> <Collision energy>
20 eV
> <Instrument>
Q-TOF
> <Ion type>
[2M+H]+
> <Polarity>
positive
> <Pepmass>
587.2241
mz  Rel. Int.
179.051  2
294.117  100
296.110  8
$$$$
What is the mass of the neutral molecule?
293.1086
Write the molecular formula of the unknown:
C15H19NO3S
Resolved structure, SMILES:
CC1CCc2sc(C(=O)N3CCC(C(=O)O)C3)cc2C1
